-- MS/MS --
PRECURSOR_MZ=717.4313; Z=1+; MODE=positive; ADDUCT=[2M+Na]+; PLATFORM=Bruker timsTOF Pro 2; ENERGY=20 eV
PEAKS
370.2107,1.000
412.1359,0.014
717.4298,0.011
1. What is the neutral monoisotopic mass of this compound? 347.2209
2. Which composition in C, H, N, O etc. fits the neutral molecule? C19H29N3O3
